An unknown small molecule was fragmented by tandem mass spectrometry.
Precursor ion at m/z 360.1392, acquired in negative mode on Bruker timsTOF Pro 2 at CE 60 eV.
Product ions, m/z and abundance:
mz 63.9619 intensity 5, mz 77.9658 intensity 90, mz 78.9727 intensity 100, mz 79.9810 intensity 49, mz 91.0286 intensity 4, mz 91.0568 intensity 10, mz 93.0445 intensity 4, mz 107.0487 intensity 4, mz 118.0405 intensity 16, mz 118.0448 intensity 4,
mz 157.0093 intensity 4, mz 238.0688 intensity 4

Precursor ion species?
[M-H]-
Mass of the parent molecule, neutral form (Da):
361.1460
What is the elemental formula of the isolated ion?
C18H22N3O3S-
Peak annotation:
157.0093 C5H5N2O2S-; 107.0487 C7H7O-; 93.0445 C5H5N2-; 91.0568 C7H7-; 79.9810 H2NO2S-; 78.9727 HNO2S-; 77.9658 NO2S-; 63.9619 O2S-
Fragment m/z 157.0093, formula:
C5H5N2O2S-
Anyone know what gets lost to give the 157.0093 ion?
C13H17NO
Empirical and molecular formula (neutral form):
C18H23N3O3S
Rings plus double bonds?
9
Present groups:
aniline nitrogen, sulfonamide, benzene ring, pyridine, piperidine
Enter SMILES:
C1CC(OCCc2ccccc2)CCN1c1ncccc1S(N)(=O)=O
